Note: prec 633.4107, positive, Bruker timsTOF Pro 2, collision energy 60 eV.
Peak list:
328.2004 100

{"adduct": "[2M+Na]+", "formula": "C17H27N3O2"}
